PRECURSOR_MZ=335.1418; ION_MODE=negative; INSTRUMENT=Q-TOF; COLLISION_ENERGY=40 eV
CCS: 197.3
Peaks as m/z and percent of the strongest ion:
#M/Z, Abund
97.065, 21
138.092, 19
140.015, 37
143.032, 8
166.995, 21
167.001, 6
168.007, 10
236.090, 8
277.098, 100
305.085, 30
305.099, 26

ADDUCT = [M-H]-
NEUTRAL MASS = 336.1485
CANDIDATE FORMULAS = C10H21FN8O2S (-0.4 ppm), C19H25ClO3 (-0.4 ppm), C17H21FN2O4 (+1.6 ppm), C20H20N2O3 (+5.0 ppm), C12H19F3N6O2 (-9.2 ppm); 51 CHNOPSFCl formulas within 10 ppm
FORMULA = C17H21FN2O4
PRECURSOR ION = C17H20FN2O4-
FRAGMENTS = 138.092 C8H12NO-
RDBE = 8
SMILES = COc1cc(OC)c(NC(=O)c2oc(CC(C)C)nc2C)cc1F
